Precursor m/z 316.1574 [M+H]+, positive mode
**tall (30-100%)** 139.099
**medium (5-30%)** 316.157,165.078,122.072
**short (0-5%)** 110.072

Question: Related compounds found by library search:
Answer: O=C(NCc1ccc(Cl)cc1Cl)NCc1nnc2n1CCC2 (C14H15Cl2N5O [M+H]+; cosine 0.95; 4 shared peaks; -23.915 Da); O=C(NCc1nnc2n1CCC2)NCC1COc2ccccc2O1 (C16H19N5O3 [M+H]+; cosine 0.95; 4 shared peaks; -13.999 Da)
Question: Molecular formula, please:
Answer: C16H18FN5O
Question: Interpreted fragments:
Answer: 165.078 C7H9N4O+
Question: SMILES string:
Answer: O=C(NCc1nnc2n1CCC2)NC1(c2cccc(F)c2)CC1
Question: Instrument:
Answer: Bruker timsTOF Pro 2
Question: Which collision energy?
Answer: 20 eV
Question: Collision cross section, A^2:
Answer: 172.2
